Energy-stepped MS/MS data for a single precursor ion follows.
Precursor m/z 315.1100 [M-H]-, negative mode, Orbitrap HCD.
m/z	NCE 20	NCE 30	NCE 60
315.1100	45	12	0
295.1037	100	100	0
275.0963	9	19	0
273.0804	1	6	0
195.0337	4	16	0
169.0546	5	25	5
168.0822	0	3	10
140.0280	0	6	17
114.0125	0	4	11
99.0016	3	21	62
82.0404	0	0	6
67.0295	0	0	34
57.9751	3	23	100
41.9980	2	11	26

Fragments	295.1037 C13H16FN4OS-; 275.0963 C13H15N4OS-; 195.0337 C7H7N4OS-; 169.0546 C6H9N4S-; 140.0280 C5H6N3S-; 114.0125 C3H4N3S-; 99.0016 C3H3N2S-; 67.0295 C3H3N2-
Formula	C13H18F2N4OS
Name	4,4-Difluoro-N-[1-(5-methyl-1,3,4-thiadiazol-2-yl)azetidin-3-yl]cyclohexane-1-carboxamide
Smiles	s1c(C)nnc1N1CC(NC(=O)C2CCC(F)(F)CC2)C1
